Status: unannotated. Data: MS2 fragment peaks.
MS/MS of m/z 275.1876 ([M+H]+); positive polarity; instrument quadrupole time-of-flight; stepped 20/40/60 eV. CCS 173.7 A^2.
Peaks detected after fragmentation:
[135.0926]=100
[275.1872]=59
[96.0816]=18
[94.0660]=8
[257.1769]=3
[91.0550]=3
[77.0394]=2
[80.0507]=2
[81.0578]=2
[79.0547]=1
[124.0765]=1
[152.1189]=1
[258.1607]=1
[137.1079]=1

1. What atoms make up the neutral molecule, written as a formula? C15H22N4O
2. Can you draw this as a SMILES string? Cn1nc(CNC(=O)C23CCC2CNC3)cc1C1CC1
